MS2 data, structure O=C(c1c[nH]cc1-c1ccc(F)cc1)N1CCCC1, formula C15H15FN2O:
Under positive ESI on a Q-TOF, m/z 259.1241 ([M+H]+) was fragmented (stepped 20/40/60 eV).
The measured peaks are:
n,m/z,rel. int.,ion
1,98.061,33,C5H8NO+
2,133.046,43,
3,140.050,2,
4,159.048,2,C10H6FN+
5,160.057,20,C10H7FN+
6,188.051,56,C11H7FNO+
7,259.125,100,C15H16FN2O+
